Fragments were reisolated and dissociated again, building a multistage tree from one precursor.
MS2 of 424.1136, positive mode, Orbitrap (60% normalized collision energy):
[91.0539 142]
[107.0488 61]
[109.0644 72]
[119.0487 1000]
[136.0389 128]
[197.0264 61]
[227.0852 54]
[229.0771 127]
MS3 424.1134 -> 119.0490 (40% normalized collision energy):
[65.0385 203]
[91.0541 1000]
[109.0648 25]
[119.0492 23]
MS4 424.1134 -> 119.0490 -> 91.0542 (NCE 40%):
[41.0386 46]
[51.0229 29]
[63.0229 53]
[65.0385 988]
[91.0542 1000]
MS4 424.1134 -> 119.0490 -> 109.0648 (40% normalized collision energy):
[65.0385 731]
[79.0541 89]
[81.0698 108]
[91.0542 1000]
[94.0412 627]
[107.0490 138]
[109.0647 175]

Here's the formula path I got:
C22H19FN3O3S+ -(C14H12FN3O2S)-> C8H7O+ -(CO)-> C7H7+
Q: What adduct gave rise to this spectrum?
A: [M+H]+
Q: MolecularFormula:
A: C22H18FN3O3S
Q: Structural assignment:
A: Cc1ccc(S(C)(=O)=O)cc1C(=O)Nc1ccc(-c2nc3c(F)cccc3[nH]2)cc1
